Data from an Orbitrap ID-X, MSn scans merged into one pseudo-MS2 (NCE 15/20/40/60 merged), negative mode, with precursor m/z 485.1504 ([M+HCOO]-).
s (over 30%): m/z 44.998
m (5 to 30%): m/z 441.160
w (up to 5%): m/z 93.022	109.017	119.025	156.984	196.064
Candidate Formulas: C22H24N4O4S (+0.8 ppm), C23H17FN8O (+2.9 ppm), C10H25ClF3N10O2P (-4.1 ppm), C20H21FN8OS (-4.8 ppm); 126 CHNOPSFCl formulas within 5 ppm
Formula: C22H24N4O4S
Smiles: O=C1CCCCN1C1CCN(S(=O)(=O)c2cnc3onc(-c4ccccc4)c3c2)CC1
